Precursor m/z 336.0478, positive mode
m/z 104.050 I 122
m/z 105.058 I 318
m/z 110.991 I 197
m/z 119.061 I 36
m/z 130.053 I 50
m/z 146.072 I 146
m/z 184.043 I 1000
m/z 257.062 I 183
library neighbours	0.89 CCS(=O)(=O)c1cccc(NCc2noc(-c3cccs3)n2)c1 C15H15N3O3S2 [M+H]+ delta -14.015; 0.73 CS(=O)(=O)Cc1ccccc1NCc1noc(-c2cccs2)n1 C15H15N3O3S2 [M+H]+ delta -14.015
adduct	[M+H]+
formula	C14H13N3O3S2
precursor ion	C14H14N3O3S2+
fragments	184.043 C8H10NO2S+; 110.991 C5H3OS+; 105.058 C7H7N+
smiles	CS(=O)(=O)c1cccc(NCc2noc(-c3cccs3)n2)c1
instrument	Bruker timsTOF Pro 2
collision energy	20/40/60 eV combined
ccs	168.2
